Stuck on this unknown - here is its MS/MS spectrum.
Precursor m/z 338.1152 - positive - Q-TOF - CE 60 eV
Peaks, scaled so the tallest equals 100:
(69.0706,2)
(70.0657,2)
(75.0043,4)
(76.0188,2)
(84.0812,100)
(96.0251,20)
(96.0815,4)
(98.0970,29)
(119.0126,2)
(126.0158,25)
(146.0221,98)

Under [M+H]+, neutral M equals 338.1152 - 1.0073 = 337.1079 Da.
For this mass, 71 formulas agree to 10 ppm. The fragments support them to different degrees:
C15H22ClF2NOS +0.2 ppm, 100%
C21H14F3N +0.3 ppm, 99%
C13H18F3N3O2S +2.2 ppm, 100%
C18H15F4NO -3.1 ppm, 100%
C13H13F2N7O2 -5.8 ppm, 100%
Fragments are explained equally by C13H18F3N3O2S and C18H15F4NO; identified formula C13H18F3N3O2S (+2.2 ppm, RDBE 5).
Consistent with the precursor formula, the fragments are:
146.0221 C6H3F3N+, loss of C7H16N2O2S
98.0970 C6H12N+, loss of C7H7F3N2O2S
96.0815 C6H10N+, loss of C7H9F3N2O2S
84.0812 C5H10N+, loss of C8H9F3N2O2S
Taken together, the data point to CN(CCN1CCCC1)S(=O)(=O)c1ccc(C(F)(F)F)nc1 (C13H18F3N3O2S).
